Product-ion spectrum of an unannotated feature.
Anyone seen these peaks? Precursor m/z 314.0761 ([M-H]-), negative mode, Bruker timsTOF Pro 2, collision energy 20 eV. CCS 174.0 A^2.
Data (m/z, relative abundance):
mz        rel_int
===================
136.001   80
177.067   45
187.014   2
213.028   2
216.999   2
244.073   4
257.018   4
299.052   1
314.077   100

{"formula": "C13H12F3N3O3", "rdbe": "8", "groups": "amide, pyridine, trifluoromethyl", "smiles": "CC(C)(NC(=O)c1cncc(O)c1)c1cc(C(F)(F)F)on1"}
